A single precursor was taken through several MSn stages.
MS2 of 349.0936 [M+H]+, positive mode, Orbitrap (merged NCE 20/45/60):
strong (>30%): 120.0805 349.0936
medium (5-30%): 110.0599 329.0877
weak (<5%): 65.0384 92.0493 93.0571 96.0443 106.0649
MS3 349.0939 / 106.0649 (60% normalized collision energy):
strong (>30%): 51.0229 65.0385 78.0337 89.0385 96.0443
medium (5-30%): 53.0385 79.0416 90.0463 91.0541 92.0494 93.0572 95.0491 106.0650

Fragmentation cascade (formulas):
C13H16F3N4O2S+, minus C6H8F3N3O2S gives C7H8N+
{"formula": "C13H15F3N4O2S", "smiles": "Cn1nc(C(F)(F)F)cc1S(=O)(=O)NCCCc1ccccn1"}
